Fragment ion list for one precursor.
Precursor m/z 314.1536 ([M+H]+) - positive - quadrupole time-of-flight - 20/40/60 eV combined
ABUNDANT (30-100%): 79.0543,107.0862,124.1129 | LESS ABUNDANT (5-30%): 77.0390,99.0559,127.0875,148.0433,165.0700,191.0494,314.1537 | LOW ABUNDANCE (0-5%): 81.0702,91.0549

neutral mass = 313.1460
precursor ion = C14H24N3O3S+
fragments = 148.0433 C5H10NO2S+; 124.1129 C8H14N+; 107.0862 C8H11+; 99.0559 C4H7N2O+; 79.0543 C6H7+
formula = C14H23N3O3S
rdbe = 5
groups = sulfonamide; urea
smiles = O=C(NCCN1CCCS1(=O)=O)NC1C2C3CCC(C3)C12
